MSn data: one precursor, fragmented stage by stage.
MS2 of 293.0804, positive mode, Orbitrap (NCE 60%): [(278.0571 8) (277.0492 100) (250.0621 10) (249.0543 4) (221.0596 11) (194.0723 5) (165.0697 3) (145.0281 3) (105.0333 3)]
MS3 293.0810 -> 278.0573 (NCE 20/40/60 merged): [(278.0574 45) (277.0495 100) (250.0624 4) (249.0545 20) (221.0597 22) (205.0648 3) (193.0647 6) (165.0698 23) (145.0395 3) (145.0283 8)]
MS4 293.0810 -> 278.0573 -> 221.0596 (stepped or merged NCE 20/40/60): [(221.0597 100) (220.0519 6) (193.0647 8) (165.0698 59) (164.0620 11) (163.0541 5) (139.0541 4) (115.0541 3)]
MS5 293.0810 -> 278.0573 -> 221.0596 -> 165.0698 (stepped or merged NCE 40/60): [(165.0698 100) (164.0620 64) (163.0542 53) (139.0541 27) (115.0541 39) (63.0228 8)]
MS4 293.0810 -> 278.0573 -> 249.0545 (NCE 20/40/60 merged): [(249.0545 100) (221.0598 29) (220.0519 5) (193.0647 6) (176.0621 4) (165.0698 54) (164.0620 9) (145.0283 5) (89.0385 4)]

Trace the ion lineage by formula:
C18H13O4+ -(CH3)-> C17H10O4+ -(CHO)-> C16H9O3+
ADDUCT: [M+H]+
FORMULA: C18H12O4
NP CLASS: Shikimates and Phenylpropanoids / Flavonoids
SMILES: c12oc(-c3ccccc3)c(OC)c(=O)c1ccc1occc12
NAME: Karanjin
